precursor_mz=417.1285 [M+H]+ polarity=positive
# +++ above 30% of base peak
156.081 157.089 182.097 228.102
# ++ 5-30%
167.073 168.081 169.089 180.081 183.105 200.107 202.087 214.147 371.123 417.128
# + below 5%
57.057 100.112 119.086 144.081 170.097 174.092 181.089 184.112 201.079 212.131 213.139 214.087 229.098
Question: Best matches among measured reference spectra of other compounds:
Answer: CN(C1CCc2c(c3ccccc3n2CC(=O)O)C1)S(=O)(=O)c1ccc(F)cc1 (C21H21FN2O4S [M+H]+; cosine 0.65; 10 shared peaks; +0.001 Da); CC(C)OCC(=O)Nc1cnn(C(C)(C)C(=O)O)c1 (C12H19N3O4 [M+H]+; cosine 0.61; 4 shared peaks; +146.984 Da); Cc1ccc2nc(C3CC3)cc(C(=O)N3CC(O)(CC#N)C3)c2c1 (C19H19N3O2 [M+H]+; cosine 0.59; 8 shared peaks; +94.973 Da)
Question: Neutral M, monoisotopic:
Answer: 416.1206
Question: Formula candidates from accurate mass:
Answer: C21H27ClF2S2 (+0.4 ppm), C21H21FN2O4S (+1.5 ppm), C16H19ClF6N4 (+2.4 ppm), C15H22FN6O3PS (+4.0 ppm), C15H24Cl2F2N4O3 (+4.5 ppm); 106 CHNOPSFCl formulas within 5 ppm
Question: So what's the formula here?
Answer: C21H21FN2O4S
Question: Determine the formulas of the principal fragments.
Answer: 228.102 C14H14NO2+, 182.097 C13H12N+, 168.081 C12H10N+, 157.089 C11H11N+, 156.081 C11H10N+
Question: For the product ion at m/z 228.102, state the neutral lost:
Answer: C7H8FNO2S
Question: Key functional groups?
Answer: carboxylic acid, sulfonamide, benzene ring, indole, aryl fluoride
Question: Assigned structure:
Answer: CN(C1CCc2c(CC(=O)O)c3ccccc3n2C1)S(=O)(=O)c1ccc(F)cc1
Question: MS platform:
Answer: Orbitrap ID-X
Question: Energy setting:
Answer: merged NCE 20/30/60
